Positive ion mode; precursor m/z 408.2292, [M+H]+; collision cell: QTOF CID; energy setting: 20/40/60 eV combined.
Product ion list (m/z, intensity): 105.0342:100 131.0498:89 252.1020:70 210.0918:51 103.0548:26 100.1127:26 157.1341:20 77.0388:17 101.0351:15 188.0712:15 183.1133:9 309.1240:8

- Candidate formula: C24H29N3O3
- Connectivity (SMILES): O=C(CC(NC(=O)c1ccccc1)c1ccccc1)NCC(=O)NC1CCCCC1
- Compound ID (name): N-[(cyclohexylcarbamoyl)methyl]-3-phenyl-3-(phenylformamido)propanamide
